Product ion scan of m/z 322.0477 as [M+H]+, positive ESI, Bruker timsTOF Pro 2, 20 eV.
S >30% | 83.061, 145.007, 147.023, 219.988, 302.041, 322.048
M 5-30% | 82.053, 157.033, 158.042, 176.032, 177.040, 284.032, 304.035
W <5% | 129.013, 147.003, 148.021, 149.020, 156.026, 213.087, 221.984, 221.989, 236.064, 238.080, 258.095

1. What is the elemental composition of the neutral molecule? C11H10F3N3O3S
2. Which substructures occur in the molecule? phenol; aniline nitrogen; sulfonamide; benzene ring; pyrazole; trifluoromethyl
3. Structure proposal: Cc1[nH]ncc1S(=O)(=O)Nc1cc(C(F)(F)F)ccc1O
